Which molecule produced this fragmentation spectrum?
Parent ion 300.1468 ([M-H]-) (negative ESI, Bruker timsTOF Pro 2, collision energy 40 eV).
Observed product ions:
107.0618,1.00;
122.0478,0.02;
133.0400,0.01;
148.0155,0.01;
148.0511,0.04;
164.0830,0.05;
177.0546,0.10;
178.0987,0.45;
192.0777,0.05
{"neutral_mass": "301.1539", "precursor_ion": "C15H18N5O2-", "fragments": "178.0987 C9H12N3O-, 177.0546 C8H7N3O2-, 107.0618 C6H7N2-", "formula": "C15H19N5O2", "rdbe": "9", "groups": "amide; pyridine; pyrazole", "smiles": "CCc1[nH]ncc1C(=O)N(C)CC(=O)Nc1cc(C)ccn1"}
